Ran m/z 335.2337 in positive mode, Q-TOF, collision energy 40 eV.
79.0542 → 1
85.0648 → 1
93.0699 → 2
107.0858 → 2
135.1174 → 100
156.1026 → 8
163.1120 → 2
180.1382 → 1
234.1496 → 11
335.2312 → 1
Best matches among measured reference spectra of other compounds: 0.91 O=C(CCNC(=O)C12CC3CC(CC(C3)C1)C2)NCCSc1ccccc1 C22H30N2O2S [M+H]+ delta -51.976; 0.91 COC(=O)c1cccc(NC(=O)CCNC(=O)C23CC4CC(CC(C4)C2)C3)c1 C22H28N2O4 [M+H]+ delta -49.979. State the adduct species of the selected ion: [M+H]+. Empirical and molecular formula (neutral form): C19H30N2O3. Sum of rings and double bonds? 6. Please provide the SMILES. O=C(CCNC(=O)C12CC3CC(CC(C3)C1)C2)NCC1CCOC1. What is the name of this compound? 3-[(adamantan-1-yl)formamido]-N-[(oxolan-3-yl)methyl]propanamide.
